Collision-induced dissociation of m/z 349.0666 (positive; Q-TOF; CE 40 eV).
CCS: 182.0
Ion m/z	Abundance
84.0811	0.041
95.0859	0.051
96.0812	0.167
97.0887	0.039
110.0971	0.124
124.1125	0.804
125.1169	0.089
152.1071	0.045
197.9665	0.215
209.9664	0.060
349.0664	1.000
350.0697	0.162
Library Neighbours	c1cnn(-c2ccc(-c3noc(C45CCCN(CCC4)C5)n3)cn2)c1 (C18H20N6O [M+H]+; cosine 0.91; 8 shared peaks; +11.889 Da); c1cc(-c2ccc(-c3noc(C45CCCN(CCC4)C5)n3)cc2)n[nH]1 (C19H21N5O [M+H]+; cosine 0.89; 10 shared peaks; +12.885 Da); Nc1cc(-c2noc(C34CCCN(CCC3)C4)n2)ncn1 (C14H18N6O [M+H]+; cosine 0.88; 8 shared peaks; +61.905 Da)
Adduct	[M+H]+
Formula	C15H17BrN4O
Groups	tertiary amine, pyridine, piperidine, aryl bromide
Smiles	Brc1cncc(-c2noc(C34CCCN(CCC3)C4)n2)c1
Name	5-[3-(5-bromopyridin-3-yl)-1,2,4-oxadiazol-5-yl]-1-azabicyclo[3.3.1]nonane
